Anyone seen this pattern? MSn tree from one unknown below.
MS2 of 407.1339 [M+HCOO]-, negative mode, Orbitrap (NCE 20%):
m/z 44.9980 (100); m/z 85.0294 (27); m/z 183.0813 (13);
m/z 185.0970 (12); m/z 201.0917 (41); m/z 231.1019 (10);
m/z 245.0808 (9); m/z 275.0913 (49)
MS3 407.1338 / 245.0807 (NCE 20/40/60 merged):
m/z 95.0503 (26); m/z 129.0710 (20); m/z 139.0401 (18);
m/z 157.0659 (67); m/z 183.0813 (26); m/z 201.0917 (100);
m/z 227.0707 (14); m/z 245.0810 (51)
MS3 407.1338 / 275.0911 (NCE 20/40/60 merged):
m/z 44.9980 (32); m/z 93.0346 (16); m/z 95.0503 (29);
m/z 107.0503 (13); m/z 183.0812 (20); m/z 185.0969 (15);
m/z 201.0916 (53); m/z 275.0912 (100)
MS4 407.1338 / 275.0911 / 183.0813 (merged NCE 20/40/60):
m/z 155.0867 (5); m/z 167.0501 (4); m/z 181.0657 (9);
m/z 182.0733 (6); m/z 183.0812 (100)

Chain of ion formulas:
C20H23O9-, minus C6H10O5 gives C14H13O4-
C20H23O9-, minus C5H8O4 gives C15H15O5-
- Which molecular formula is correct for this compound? C19H22O7
- What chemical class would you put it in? Terpene lactones
- Compound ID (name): Deacetylorientalide
- SMILES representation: C=C(C)C(=O)OC1C(O)C(C=O)=CCCC(CO)=CC2OC(=O)C(=C)C21
